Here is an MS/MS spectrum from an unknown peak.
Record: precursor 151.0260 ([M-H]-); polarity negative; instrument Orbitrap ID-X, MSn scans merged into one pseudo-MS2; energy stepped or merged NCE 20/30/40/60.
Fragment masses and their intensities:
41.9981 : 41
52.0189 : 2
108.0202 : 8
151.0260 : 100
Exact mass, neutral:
152.0334
Parent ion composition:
C5H3N4O2-
Can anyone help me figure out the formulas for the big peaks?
41.9981 CNO-
Suggest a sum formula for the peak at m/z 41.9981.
CNO-
Which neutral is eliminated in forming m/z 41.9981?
C4H3N3O
Are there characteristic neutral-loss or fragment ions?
41.9981 = cyanate
Molecular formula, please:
C5H4N4O2
Note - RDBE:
6
Classification:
Purines and purine derivatives
From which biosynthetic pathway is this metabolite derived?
Alkaloids; Pseudoalkaloids
Detected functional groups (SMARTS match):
pyrazole, pyrimidine
Report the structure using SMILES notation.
O=c1nc2[nH][nH]cc-2c(=O)[nH]1
What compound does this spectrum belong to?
Oxypurinol
